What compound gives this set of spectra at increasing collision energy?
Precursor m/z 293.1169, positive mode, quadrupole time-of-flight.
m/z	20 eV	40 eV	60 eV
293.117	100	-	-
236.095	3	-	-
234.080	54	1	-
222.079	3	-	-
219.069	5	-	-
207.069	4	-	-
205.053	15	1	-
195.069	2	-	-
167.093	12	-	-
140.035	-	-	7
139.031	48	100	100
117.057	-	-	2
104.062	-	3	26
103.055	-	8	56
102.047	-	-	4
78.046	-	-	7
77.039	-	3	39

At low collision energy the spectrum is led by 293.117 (C14H18ClN4O+); at high energy, 139.031 (C8H8Cl+) takes over.
{"adduct": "[M+H]+", "formula": "C14H17ClN4O", "smiles": "CNC(=O)Cn1cc(NCc2ccc(Cl)cc2C)cn1"}
